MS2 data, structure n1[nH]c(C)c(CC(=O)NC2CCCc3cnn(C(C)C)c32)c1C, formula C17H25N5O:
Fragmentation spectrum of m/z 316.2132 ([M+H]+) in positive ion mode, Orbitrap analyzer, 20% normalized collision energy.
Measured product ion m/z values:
Dominant (>30%) at m/z 121.0760	154.0974	163.1229	316.2132.
Intermediate (5-30%) at m/z 274.1664.
